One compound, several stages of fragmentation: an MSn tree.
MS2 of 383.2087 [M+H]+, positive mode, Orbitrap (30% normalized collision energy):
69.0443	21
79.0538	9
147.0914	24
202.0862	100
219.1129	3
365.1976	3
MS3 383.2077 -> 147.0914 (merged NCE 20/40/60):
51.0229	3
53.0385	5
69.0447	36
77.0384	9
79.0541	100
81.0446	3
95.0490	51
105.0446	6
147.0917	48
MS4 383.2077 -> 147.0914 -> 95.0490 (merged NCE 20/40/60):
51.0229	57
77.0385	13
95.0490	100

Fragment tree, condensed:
C21H27N4O3+ -(C12H16N2O3)-> C9H11N2+
{"formula": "C21H26N4O3", "smiles": "COCCn1ccc2c(C(=O)NC3CC(Cn4cccn4)CC3O)cccc21"}
